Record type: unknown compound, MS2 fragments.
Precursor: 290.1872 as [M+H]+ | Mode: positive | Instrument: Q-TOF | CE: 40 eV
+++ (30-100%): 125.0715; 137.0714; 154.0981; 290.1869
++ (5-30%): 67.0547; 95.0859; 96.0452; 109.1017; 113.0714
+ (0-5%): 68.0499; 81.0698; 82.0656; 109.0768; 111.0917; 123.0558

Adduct [M+H]+ -> M = 290.1872 - 1.0073 = 289.1799 Da
Candidates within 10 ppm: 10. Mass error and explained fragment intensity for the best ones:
C13H24FN3O3 -0.9 ppm, 85%
C16H23N3O2 +3.1 ppm, 100%
C9H20FN9O +8.4 ppm, 100%
C13H27N3O2S -8.6 ppm, 85%
Fragment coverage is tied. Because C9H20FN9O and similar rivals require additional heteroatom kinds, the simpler C16H23N3O2 is chosen (+3.1 ppm; RDBE 7).
Major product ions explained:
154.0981 C7H12N3O+, loss of C9H12O
137.0714 C7H9N2O+, loss of C9H15NO
125.0715 C6H9N2O+, loss of C10H15NO
109.1017 C8H13+, loss of C8H11N3O2
95.0859 C7H11+, loss of C9H13N3O2
Likely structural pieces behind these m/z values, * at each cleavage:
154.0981 *N1CCc2c(O)nn(C)c2C1
137.0714 *CCc1c(O)nn(C)c1C*
109.1017 *CC1CC2CCC1C2
95.0859 *C1CC2CCC1C2
Output: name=2-{bicyclo[2.2.1]heptan-2-yl}-1-{3-hydroxy-1-methyl-1H,4H,5H,6H,7H-pyrazolo[3,4-c]pyridin-6-yl}ethan-1-one; formula=C16H23N3O2; smiles=Cn1nc(O)c2c1CN(C(=O)CC1CC3CCC1C3)CC2
